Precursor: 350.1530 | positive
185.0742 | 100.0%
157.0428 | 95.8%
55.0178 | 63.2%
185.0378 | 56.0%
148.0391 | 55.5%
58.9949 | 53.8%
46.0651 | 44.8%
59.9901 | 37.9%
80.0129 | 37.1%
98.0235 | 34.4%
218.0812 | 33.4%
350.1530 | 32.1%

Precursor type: [M+H]+
So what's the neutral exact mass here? 349.1460
Formula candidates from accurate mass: C17H23N3O3S (-0.8 ppm), C12H23F4N3O2S (+2.9 ppm), C17H26ClF2NS (+4.2 ppm); 32 CHNOPSFCl formulas within 5 ppm
Which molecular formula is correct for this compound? C17H23N3O3S
Major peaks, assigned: 185.0742 C8H13N2OS+; 185.0378 C7H9N2O2S+; 157.0428 C6H9N2OS+; 148.0391 C8H6NO2+; 59.9901 CH2NS+; 58.9949 C2H3S+; 55.0178 C3H3O+; 46.0651 C2H8N+
What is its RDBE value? 8
Putative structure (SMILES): c1cc(NC(=O)C2CC(=O)N(CC)C(=NCC)S2)cc(OCC)c1
Common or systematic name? N-(3-ethoxyphenyl)-3-ethyl-2-(ethylimino)-4-oxo-1,3-thiazinane-6-carboxamide
Instrument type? Orbitrap ID-X, MSn scans merged into one pseudo-MS2
Which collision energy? merged NCE 20/30/40/60
